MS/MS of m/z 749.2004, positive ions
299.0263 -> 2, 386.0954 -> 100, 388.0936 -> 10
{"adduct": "[2M+Na]+", "formula": "C17H18FN3O3S", "rdbe": "10", "instrument": "Bruker timsTOF Pro 2", "collision_energy": "60 eV", "ccs": "273.1"}
